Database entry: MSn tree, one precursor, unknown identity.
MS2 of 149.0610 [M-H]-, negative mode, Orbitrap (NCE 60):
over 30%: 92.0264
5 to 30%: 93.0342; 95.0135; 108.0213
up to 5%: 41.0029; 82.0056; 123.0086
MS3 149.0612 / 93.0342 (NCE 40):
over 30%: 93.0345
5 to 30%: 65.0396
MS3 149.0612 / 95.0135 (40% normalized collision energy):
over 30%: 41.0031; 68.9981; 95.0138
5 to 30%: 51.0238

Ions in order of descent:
C9H9O2-, minus C3H4O gives C6H5O-
C9H9O2-, minus C4H6 gives C5H3O2-
{"formula": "C9H10O2", "class": "Carbonyl compounds", "smiles": "CCC(=O)c1ccc(O)cc1", "name": "4'-Hydroxypropiophenone"}
